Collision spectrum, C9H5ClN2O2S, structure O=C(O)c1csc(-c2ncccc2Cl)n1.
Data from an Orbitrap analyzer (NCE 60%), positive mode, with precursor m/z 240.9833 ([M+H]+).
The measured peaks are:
# small peaks (below 5%)
84.9742 139.0059 151.0059 169.0166 185.9777 240.9838
# mid-size peaks (5-30%)
111.9949 132.9982 155.9670 159.0014 160.0092 167.9672
# big peaks (above 30% of base peak)
56.9793 130.0055 194.9781
